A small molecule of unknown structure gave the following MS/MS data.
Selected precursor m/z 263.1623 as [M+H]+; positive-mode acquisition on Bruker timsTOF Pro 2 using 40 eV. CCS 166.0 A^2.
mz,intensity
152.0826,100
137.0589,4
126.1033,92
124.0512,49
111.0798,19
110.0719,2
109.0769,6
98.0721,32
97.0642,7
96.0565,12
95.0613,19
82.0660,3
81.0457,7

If [M+H]+ is correct, the neutral compound is 263.1623 - 1.0073 = 262.1550 Da.
10 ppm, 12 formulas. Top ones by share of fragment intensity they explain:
C9H19FN6O2 -1.3 ppm, 100%
C12H18N6O +3.1 ppm, 100%
C16H22O3 -7.1 ppm, 90%
Rather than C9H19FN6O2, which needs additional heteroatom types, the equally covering C12H18N6O is selected (+3.1 ppm, RDBE 7).
The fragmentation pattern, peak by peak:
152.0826 C7H10N3O+, loss of C5H9N3
126.1033 C6H12N3+, loss of C6H7N3O
124.0512 C5H6N3O+, loss of C7H13N3
98.0721 C4H8N3+, loss of C8H11N3O
96.0565 C4H6N3+, loss of C8H13N3O
95.0613 C5H7N2+, loss of C7H12N4O
81.0457 C4H5N2+, loss of C8H14N4O
Parts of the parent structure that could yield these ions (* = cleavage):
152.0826 *C(=O)Nc1cc(CC)nn1C
126.1033 *Nc1cc(CC)nn1C
95.0613 *Cc1c[nH]nc1C
81.0457 *c1c[nH]nc1C
The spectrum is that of 3-(3-ethyl-1-methyl-1H-pyrazol-5-yl)-1-[(3-methyl-1H-pyrazol-4-yl)methyl]urea, C12H18N6O, SMILES CCc1cc(NC(=O)NCc2c[nH]nc2C)n(C)n1.
